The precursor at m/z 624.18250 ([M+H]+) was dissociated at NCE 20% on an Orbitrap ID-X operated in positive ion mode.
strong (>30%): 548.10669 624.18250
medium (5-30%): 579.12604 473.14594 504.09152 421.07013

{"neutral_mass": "623.1762", "precursor_ion": "C29H28F2N7O5S+", "fragments": "579.12604 C27H21F2N6O5S+", "formula": "C29H27F2N7O5S", "rdbe": "19", "smiles": "Fc1cccc(F)c1Cn1c(=O)n(-c2ccc(OC)nn2)c(=O)c2c(CN(C)C)c(-c3ccc(NC(=O)NOC)cc3)sc21", "name": "Relugolix"}
